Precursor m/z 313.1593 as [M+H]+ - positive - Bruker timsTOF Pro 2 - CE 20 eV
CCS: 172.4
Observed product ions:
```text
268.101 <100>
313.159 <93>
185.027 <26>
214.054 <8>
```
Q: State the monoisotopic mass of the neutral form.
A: 312.1508
Q: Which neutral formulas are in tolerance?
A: C11H23F2N4O2P (-2.1 ppm), C11H24N2O8 (-4.0 ppm), C15H24N2O3S (+4.0 ppm), C13H26F2N2S2 (+4.7 ppm), C18H20F4 (+6.1 ppm); 36 CHNOPSFCl formulas within 10 ppm
Q: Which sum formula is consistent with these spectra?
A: C15H24N2O3S
Q: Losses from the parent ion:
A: C2H7N (dimethylamine or ethylamine) to 268.101
Q: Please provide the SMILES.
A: CCOc1ccc(S(=O)(=O)N2CCCC(N(C)C)C2)cc1
Q: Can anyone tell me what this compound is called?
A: 1-(4-ethoxybenzenesulfonyl)-N,N-dimethylpiperidin-3-amine
